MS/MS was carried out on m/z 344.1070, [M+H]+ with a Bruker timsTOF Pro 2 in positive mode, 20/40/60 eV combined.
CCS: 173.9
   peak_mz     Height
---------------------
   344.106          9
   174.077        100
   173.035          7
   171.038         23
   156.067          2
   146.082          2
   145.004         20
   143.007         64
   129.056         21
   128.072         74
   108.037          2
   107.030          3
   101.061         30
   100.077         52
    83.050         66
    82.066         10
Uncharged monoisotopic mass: 343.0987. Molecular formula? C16H19ClFNO4. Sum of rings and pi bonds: 7. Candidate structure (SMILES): CC1CC(C(=O)NC(C)(C)c2cccc(Cl)c2F)OC1C(=O)O. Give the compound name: rac-(2R,3R,5R)-5-{[2-(3-chloro-2-fluorophenyl)propan-2-yl]carbamoyl}-3-methyloxolane-2-carboxylic acid.
